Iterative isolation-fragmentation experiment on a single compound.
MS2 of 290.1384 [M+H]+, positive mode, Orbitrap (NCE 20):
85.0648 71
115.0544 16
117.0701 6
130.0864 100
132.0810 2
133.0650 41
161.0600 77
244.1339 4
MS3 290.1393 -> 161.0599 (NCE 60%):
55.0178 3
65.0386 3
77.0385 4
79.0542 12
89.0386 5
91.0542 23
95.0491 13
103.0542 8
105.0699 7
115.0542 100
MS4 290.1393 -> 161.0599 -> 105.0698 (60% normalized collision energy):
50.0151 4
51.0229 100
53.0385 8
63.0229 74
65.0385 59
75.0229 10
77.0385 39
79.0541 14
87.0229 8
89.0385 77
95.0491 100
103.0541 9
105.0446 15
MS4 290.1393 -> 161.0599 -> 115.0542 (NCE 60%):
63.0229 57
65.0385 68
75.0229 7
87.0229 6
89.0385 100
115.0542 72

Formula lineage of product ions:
C16H20NO4+ -(C6H11NO2)-> C10H9O2+ -(C2O2)-> C8H9+
C16H20NO4+ -(C6H11NO2)-> C10H9O2+ -(CH2O2)-> C9H7+
Formula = C16H19NO4
Smiles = O=C(NC1(C(=O)O)CCc2ccccc21)C1CCCCO1
Name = 1-(oxane-2-amido)-2,3-dihydro-1H-indene-1-carboxylic acid
